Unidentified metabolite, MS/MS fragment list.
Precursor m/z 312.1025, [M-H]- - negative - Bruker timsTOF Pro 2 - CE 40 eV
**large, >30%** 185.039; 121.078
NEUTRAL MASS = 313.1096
PRECURSOR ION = C13H18N3O4S-
FRAGMENTS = 185.039 C7H9N2O2S-, 121.078 C7H9N2-
FORMULA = C13H19N3O4S
RDBE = 6
GROUPS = carboxylic acid, sulfonamide, pyridine, piperidine
SMILES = CN(C)c1ccc(S(=O)(=O)N2CCCCC2C(=O)O)cn1
